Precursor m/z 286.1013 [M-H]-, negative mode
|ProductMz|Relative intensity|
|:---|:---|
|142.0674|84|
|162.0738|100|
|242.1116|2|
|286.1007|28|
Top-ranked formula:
C12H15F2N3O3
Identify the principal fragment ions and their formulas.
162.0738 C7H10F2NO-; 142.0674 C7H9FNO-
SMILES:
O=C(O)Cn1ccc(NC(=O)C2CCC(F)(F)CC2)n1
MS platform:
Bruker timsTOF Pro 2
Collision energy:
stepped 20/40/60 eV
CCS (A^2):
168.8
